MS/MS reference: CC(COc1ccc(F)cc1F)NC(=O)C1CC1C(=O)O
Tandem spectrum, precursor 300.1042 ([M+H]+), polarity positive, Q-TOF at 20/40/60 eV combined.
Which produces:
#mass  rel_int [%]
101.020  31
113.023  66
129.015  44
152.071  100
170.081  43
171.062  24
188.089  99
282.093  30
